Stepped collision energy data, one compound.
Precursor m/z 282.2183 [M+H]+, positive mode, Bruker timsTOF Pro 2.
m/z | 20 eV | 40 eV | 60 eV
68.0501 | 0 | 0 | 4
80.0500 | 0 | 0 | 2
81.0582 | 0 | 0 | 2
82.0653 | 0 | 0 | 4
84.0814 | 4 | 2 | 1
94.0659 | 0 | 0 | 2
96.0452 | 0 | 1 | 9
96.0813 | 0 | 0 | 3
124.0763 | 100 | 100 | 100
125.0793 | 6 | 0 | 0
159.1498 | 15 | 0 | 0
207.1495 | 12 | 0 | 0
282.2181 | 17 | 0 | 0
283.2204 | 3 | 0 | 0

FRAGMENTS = 207.1495 C12H19N2O+; 159.1498 C8H19N2O+; 124.0763 C7H10NO+
FORMULA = C15H27N3O2
NAME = 2-({1-[(2-ethyl-4-methyl-1,3-oxazol-5-yl)methyl]piperidin-4-yl}(methyl)amino)ethan-1-ol
SMILES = CCc1nc(C)c(CN2CCC(N(C)CCO)CC2)o1
